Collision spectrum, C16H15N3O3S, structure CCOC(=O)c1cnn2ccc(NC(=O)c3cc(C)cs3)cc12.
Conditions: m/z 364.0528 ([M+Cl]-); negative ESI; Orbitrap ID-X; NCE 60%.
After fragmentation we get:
230.0560/0.45
184.0143/0.17
158.0350/0.12
157.0273/0.06
156.0195/0.07
113.0139/0.11
97.0111/1.00
56.9798/0.08
